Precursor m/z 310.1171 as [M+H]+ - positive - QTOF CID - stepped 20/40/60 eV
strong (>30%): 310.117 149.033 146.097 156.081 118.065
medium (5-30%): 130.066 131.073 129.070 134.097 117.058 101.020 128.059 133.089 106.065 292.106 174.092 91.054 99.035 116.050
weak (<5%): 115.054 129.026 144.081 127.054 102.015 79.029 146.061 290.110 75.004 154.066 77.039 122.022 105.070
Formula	C15H14F3N3O
Smiles	CC1Cc2ccccc2N1C(=O)Cn1ccc(C(F)(F)F)n1
